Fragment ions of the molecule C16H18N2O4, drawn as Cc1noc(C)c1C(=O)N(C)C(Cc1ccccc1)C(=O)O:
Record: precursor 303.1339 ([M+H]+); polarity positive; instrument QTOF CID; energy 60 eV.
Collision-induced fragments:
82.029 1.00
91.054 0.04
104.050 0.04
118.066 0.29
119.073 0.52
124.040 0.04
134.096 0.14
Ion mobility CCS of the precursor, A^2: 165.1
